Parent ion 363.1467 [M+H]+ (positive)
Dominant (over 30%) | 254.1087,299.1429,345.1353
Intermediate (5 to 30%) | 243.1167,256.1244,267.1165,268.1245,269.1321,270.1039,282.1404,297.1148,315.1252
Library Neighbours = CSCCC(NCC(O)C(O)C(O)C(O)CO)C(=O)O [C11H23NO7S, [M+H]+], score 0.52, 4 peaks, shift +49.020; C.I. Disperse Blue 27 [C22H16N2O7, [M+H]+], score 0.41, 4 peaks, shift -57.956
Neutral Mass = 362.1390
Candidate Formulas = C19H23ClN2O3 (-0.8 ppm), C17H19FN4O4 (+1.1 ppm), C13H24ClN6O2P (+2.0 ppm), C12H23ClN8OS (-2.7 ppm); 44 CHNOPSFCl formulas within 5 ppm
Formula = C17H19FN4O4
Groups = alcohol, aniline nitrogen, nitro, benzene ring, pyrimidine, aryl fluoride
Smiles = CC(C)(O)c1ncc(-c2cc([N+](=O)[O-])c(N)c(C3CCCO3)c2F)cn1
Instrument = Orbitrap ID-X
Collision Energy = 60% (normalized)
